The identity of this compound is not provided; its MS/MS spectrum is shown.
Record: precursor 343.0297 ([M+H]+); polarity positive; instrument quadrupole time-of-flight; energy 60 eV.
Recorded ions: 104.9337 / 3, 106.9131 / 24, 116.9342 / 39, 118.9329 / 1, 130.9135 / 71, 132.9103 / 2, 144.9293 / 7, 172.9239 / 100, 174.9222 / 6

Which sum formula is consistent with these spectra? C13H15BrN2O4
Rings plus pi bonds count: 7
Which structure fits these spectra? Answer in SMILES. CCCN(C(=O)c1ccoc1Br)C1CC(=O)N(C)C1=O
What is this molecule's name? 2-bromo-N-(1-methyl-2,5-dioxopyrrolidin-3-yl)-N-propylfuran-3-carboxamide
